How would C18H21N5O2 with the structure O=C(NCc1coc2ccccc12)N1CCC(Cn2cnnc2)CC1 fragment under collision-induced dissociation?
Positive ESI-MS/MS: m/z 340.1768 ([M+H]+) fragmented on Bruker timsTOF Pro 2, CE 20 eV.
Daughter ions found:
<pre>
m=340.177 h=48 <C18H22N5O2+>
m=271.145 h=39 <C16H19N2O2+>
m=222.134 h=4 <C10H16N5O+>
m=141.103 h=14 <C7H13N2O+>
m=131.050 h=22 <C9H7O+>
m=98.097 h=100 <C6H12N+>
</pre>
